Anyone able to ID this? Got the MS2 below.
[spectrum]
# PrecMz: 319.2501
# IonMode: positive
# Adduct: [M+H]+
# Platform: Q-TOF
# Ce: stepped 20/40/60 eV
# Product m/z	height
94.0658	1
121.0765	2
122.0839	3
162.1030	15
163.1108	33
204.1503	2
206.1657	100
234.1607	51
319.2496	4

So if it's [M+H]+, the molecule itself is 319.2501 - 1.0073 = 318.2428 Da.
Formula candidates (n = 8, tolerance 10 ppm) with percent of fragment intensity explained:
C15H31FN4O2 -0.9 ppm, 1%
C16H35N2O2P -2.5 ppm, 81%
C18H30N4O +2.7 ppm, 100%
C17H35ClN2O -3.0 ppm, 81%
C11H27FN10 +7.6 ppm, 92%
best_formula=C18H30N4O ppm_error=+2.7 rdbe=6
Diagnostic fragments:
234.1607 C13H20N3O+, loss of piperidine (C5H11N)
206.1657 C12H20N3+, loss of C6H11NO
162.1030 C9H12N3+, loss of C9H19NO
Annotation: Cc1nc(NC(C)C(=O)N2CCCCC2)nc(C)c1CC(C)C, C18H30N4O
